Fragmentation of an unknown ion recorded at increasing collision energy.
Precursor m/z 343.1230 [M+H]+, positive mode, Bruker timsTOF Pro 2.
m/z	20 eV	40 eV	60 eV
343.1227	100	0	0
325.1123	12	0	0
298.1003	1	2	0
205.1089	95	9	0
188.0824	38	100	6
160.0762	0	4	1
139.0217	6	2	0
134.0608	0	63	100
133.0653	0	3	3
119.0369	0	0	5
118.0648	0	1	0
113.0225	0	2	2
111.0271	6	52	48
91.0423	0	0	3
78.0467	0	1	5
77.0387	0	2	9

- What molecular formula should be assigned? C17H18N4O2S
- What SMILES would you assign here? COc1ccc(-c2nc(CNC(=O)Cc3ccc(C)s3)n[nH]2)cc1
- Identify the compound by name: N-{[5-(4-methoxyphenyl)-1H-1,2,4-triazol-3-yl]methyl}-2-(5-methylthiophen-2-yl)acetamide
